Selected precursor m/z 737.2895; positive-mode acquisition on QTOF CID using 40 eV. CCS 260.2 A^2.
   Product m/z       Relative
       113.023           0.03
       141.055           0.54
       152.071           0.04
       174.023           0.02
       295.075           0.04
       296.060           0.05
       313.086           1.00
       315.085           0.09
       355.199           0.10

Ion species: [2M+H]+
Which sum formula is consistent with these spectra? C17H24N2O5S
Elemental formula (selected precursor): C34H49N4O10S2+
Can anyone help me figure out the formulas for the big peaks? 313.086 C13H17N2O5S+, 296.060 C13H14NO5S+, 295.075 C13H15N2O4S+, 141.055 C7H9O3+
Which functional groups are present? ester, amide, sulfonamide, benzene ring
Elucidated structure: CCOC(=O)C1(C(=O)Nc2cccc(S(=O)(=O)NC(C)(C)C)c2)CC1
